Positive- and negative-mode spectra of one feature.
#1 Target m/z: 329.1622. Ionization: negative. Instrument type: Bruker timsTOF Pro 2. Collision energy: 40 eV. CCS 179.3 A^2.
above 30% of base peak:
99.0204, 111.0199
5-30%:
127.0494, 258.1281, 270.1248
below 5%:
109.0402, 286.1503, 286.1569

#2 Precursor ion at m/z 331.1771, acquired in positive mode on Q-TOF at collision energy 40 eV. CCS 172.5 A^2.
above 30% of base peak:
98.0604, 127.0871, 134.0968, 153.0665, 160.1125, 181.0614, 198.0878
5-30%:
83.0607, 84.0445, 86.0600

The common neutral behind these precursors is 330.1695 from 329.1622 as [M-H]-, 330.1698 from 331.1771 as [M+H]+.
FORMULA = C17H22N4O3
FRAGMENTS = from the [M+H]+ precursor, 198.0878 C8H12N3O3+, 181.0614 C8H9N2O3+, 153.0665 C7H9N2O2+, 127.0871 C6H11N2O+, 98.0604 C5H8NO+
SMILES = O=C(CCC1NC(=O)NC1=O)NCCN1CCc2ccccc2C1
NAME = 3-(2,5-dioxoimidazolidin-4-yl)-N-[2-(1,2,3,4-tetrahydroisoquinolin-2-yl)ethyl]propanamide
